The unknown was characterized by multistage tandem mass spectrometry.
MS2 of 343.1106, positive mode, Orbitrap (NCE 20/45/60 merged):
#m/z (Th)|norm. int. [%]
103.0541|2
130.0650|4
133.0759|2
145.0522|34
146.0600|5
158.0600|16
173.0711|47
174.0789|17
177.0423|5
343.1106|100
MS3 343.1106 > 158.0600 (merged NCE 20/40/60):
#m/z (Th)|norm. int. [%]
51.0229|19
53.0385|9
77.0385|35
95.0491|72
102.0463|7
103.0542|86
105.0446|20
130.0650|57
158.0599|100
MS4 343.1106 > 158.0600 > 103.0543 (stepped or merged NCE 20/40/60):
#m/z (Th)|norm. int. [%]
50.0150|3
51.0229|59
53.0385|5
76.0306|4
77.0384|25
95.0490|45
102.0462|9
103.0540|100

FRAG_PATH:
C18H19N2O3S+ -(C8H11NO2S)-> C10H8NO+ -(C2HNO)-> C8H7+
adduct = [M+H]+
formula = C18H18N2O3S
smiles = c1(C)ccc(S(=O)(=O)NCc2cncc(-c3ccco3)c2)cc1C
